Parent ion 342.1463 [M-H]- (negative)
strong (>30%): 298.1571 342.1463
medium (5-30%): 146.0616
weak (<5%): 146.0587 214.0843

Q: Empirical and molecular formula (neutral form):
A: C18H21N3O4
Q: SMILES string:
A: CC(C)c1noc(CCCNC(=O)C2Cc3ccccc3C(=O)O2)n1
Q: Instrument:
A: Bruker timsTOF Pro 2
Q: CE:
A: 20 eV
Q: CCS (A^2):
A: 188.5
